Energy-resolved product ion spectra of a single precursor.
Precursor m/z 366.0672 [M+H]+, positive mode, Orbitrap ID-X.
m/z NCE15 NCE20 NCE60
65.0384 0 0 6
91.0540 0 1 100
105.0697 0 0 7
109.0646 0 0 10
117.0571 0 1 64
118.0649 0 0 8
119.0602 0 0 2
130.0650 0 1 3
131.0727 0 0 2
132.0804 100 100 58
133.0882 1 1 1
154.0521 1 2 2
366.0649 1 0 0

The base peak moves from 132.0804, C9H10N+, at the lowest energy to 91.0540, C7H7+, at the highest.
What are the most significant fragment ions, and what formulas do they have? 132.0804 C9H10N+, 117.0571 C8H7N+, 91.0540 C7H7+. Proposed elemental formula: C16H16ClN3O3S. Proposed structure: CC1Cc2ccccc2N1NC(=O)c1ccc(Cl)c(S(N)(=O)=O)c1. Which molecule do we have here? Indapamide.
